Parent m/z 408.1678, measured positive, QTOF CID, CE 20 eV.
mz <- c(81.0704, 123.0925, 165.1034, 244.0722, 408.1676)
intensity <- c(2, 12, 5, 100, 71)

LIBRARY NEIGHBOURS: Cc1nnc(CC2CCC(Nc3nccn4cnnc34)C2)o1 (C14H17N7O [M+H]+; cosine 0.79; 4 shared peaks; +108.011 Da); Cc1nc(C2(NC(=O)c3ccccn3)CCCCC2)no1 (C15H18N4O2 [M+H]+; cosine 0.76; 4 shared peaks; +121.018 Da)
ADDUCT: [M+H]+
CANDIDATE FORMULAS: C21H21N5O4 (+2.9 ppm), C11H27FN5O8P (+5.9 ppm), C20H24F2N3O2P (+7.6 ppm); 130 CHNOPSFCl formulas within 10 ppm
FORMULA: C21H21N5O4
SMILES: Cc1nc(C2(NC(=O)c3cc(-c4ccco4)nc4onc(C)c34)CCCCC2)no1
